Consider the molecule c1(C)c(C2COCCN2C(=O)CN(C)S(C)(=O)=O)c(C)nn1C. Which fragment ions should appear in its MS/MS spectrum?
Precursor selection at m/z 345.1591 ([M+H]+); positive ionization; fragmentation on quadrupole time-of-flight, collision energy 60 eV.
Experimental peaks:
72.045, 11 [C3H6NO+]
78.986, 11 [CH3O2S+]
82.066, 26 [C5H8N+]
109.077, 27 [C6H9N2+]
111.092, 25 [C6H11N2+]
122.028, 85 [C3H8NO2S+]
123.093, 51 [C7H11N2+]
135.092, 15 [C8H11N2+]
136.090, 27
137.108, 100 [C8H13N2+]
153.103, 49 [C8H13N2O+]
164.119, 18 [C9H14N3+]
